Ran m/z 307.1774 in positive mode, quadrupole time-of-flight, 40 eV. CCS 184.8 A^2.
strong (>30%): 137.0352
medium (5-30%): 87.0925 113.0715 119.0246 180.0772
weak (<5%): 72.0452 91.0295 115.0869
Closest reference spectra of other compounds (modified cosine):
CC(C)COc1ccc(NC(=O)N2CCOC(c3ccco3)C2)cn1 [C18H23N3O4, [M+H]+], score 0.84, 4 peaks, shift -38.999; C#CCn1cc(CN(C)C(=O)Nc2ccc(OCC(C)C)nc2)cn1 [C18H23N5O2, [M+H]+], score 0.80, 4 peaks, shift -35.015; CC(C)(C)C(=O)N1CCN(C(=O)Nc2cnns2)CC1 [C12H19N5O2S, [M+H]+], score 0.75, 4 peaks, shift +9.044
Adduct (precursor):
[M+H]+
Formula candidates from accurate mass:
C13H27N2O4P (-2.4 ppm), C15H22N4O3 (+3.0 ppm), C13H24F2N4S (+3.8 ppm), C15H22F4N2 (-5.8 ppm); 16 CHNOPSFCl formulas within 10 ppm
Formula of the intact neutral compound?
C15H22N4O3
Compute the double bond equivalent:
7
Resolved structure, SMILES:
CC(C)COc1ccc(NC(=O)N2CCNC(=O)C2C)cn1
Library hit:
2-methyl-N-[6-(2-methylpropoxy)pyridin-3-yl]-3-oxopiperazine-1-carboxamide
